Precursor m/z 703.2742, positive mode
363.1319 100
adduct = [2M+Na]+
formula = C19H20N2O4
fragments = 363.1319 C19H20N2NaO4+
instrument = Bruker timsTOF Pro 2
collision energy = 40 eV
ccs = 268.2
